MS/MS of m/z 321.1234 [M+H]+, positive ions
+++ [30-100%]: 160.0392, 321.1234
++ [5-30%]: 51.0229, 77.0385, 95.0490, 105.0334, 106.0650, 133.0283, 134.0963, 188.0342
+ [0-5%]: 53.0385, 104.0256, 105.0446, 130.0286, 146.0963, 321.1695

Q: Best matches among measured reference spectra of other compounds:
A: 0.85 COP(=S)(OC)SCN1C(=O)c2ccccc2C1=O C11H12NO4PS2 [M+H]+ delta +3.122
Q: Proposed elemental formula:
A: C19H16N2O3
Q: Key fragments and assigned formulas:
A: 160.0392 C9H6NO2+, 133.0283 C8H5O2+, 77.0385 C6H5+
Q: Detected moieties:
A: amide, imide, benzene ring
Q: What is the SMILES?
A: O=C1c2ccccc2C(=O)N1CC(=O)N1CCCc2ccccc21
Q: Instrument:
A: Orbitrap ID-X, MSn scans merged into one pseudo-MS2
Q: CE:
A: stepped or merged NCE 15/20/30/40/60
